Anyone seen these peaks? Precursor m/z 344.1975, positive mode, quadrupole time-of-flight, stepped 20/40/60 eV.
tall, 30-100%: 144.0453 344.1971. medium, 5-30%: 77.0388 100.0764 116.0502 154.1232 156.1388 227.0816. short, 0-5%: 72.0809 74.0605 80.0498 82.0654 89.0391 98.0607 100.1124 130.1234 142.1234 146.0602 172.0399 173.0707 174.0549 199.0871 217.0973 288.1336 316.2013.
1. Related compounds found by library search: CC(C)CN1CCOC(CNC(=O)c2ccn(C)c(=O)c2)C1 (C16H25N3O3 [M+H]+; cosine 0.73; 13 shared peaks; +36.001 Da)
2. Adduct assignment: [M+H]+
3. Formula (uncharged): C19H25N3O3
4. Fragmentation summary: 156.1388 C9H18NO+; 144.0453 C9H6NO+; 100.0764 C5H10NO+
5. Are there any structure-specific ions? 100.0764 = methylene-morpholinium; 77.0388 = phenyl
6. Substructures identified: amide; tertiary amine; benzene ring; morpholine
7. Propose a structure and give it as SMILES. CC(C)CN1CCOC(CNC(=O)c2cc(-c3ccccc3)no2)C1
